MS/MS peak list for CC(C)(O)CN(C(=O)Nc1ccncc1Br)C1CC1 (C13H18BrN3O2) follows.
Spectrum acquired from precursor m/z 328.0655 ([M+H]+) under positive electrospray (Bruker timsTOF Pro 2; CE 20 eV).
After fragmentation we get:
# STRONG (30-100%)
172.971,198.951,130.123,112.113,328.066
